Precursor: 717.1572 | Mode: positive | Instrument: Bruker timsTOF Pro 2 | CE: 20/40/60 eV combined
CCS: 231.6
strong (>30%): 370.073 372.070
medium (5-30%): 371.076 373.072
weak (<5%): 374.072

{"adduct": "[2M+Na]+", "neutral_mass": "347.0837", "formula": "C17H15ClFN3O2", "fragments": "370.073 C17H15ClFN3NaO2+", "rdbe": "11"}
